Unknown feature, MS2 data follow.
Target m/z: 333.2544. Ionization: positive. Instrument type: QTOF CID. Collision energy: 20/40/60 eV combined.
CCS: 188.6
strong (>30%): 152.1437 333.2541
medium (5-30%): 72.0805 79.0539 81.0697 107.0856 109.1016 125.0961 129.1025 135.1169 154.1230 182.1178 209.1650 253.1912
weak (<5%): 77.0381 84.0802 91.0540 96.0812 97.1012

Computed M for [M+H-H2O]+: 333.2544 + 17.0033 = 350.2577
At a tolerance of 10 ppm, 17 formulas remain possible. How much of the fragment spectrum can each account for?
C20H34N2O3 +2.1 ppm, 97%
C14H35N6O2P +5.1 ppm, 89%
C13H31FN8O2 +6.5 ppm, 88%
Top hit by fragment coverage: C20H34N2O3 [+2.1 ppm, RDBE 5]
Product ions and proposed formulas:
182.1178 C10H16NO2+, loss of C10H17N
152.1437 C10H18N+, loss of C10H15NO2
129.1025 C6H13N2O+, loss of C14H20O
125.0961 C8H13O+, loss of C12H20N2O
107.0856 C8H11+, loss of C12H22N2O2
79.0539 C6H7+, loss of C14H26N2O2
72.0805 C4H10N+, loss of C16H23NO2
Which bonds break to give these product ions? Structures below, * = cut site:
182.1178 *C(=O)CNC(=O)CCC1CCCC1
125.0961 *C(=O)CCC1CCCC1
79.0539 *CC1(*)CCCC1
It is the C20H34N2O3 compound drawn as CC1(C)CN(C(=O)CNC(=O)CCC2CCCC2)CC2(CCCC2)O1.
